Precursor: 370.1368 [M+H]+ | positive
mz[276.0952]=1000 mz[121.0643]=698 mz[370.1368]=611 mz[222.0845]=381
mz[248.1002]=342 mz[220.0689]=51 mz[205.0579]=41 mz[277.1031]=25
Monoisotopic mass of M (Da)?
369.1300
Which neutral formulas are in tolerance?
C17H18F3N3O3 (-1.4 ppm), C12H24N3O8P (-1.6 ppm), C10H23F4N5OS2 (+4.1 ppm); 48 CHNOPSFCl formulas within 5 ppm
Write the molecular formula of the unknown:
C17H18F3N3O3
Formula, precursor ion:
C17H19F3N3O3+
Which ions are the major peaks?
276.0952 C11H13F3N3O2+; 222.0845 C8H11F3N3O+; 121.0643 C8H9O+
Compound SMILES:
CC(Oc1ccccc1)C(=O)N1CCCC(c2nnc(C(F)(F)F)o2)C1
Instrument:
Orbitrap ID-X
Which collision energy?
NCE 20%
